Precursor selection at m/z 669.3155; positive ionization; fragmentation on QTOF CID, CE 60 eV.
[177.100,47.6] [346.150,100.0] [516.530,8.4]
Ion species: [2M+Na]+. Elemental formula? C19H21N3O2. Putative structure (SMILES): Cc1ccccc1C1C(=O)NCCN1Cc1cccc(C(N)=O)c1.
